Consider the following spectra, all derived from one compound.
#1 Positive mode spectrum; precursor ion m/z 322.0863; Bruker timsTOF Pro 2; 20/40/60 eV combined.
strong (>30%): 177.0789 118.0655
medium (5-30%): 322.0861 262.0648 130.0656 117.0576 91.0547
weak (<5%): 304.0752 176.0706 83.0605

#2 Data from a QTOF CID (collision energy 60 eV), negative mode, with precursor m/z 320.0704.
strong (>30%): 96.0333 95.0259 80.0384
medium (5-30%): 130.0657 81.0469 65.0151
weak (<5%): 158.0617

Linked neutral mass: 321.0790 from 322.0863 as [M+H]+, 321.0777 from 320.0704 as [M-H]-
FORMULA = C14H15N3O4S
FRAGMENTS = from the [M+H]+ precursor, 262.0648 C12H12N3O2S+; 177.0789 C10H11NO2+; 118.0655 C8H8N+; 117.0576 C8H7N+; 91.0547 C7H7+
SMILES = c1nc(C)[nH]c1S(=O)(=O)N1CC(CC(=O)O)c2ccccc21
